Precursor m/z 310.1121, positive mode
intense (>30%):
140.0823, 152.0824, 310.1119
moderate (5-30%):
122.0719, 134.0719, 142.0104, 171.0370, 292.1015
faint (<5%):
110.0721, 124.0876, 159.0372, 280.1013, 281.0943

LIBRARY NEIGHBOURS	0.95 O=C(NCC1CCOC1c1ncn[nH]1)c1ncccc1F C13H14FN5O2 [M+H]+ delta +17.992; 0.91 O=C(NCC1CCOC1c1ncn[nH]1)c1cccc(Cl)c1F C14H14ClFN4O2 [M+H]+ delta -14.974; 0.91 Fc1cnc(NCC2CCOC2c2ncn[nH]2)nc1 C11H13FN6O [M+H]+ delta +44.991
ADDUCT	[M+H]+
FORMULA	C13H13F2N5O2
FRAGMENTS	292.1015 C13H12F2N5O+, 171.0370 C7H5F2N2O+, 142.0104 C6H2F2NO+, 140.0823 C6H10N3O+
NEUTRAL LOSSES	H2O (water) to 292.1015
RDBE	9
SMILES	O=C(NCC1CCOC1c1ncn[nH]1)c1ncc(F)cc1F
INSTRUMENT	Bruker timsTOF Pro 2
COLLISION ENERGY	20 eV
CCS	166.5
